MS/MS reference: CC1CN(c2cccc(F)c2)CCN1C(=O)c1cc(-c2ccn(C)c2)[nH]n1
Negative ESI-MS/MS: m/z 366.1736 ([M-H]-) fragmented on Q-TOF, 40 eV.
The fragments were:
mz:80.050; int:2; assignment:C5H6N-
mz:110.040; int:15; assignment:C6H5FN-
mz:131.049; int:7
mz:134.041; int:100; assignment:C8H5FN-
mz:146.072; int:74; assignment:C8H8N3-
mz:215.093; int:14; assignment:C11H11N4O-
Collision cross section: 202.6
